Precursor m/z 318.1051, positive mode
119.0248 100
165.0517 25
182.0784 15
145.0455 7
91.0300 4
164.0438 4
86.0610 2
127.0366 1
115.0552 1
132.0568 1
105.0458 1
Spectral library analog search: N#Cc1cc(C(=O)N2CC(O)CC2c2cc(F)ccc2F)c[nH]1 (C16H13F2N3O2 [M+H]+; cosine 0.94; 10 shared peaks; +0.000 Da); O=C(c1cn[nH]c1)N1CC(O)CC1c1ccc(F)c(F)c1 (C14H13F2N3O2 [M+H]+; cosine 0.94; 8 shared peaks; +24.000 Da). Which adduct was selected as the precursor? [M+H]+. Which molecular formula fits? C16H13F2N3O2. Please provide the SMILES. N#Cc1cc(C(=O)N2CC(O)CC2c2ccc(F)c(F)c2)c[nH]1. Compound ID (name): 4-[2-(3,4-difluorophenyl)-4-hydroxypyrrolidine-1-carbonyl]-1H-pyrrole-2-carbonitrile. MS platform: Bruker timsTOF Pro 2. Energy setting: 40 eV. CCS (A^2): 174.5.
